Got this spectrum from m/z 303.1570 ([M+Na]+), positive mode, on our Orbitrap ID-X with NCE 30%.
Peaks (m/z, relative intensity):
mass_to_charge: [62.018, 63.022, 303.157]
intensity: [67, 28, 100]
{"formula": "C16H24O4", "class": "Naphthofurans", "smiles": "COC1OC(=O)C2=C1C1(C)CCCC(C)(C)C1CC2O"}
